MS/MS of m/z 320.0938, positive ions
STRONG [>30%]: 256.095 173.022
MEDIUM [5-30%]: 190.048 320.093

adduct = [M+H]+
neutral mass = 319.0854
formula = C14H16F3NO2S
groups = amide; benzene ring; trifluoromethyl
smiles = CS(=O)C1(CNC(=O)c2cccc(C(F)(F)F)c2)CCC1
name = N-[(1-methanesulfinylcyclobutyl)methyl]-3-(trifluoromethyl)benzamide
instrument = Bruker timsTOF Pro 2
collision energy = 20 eV
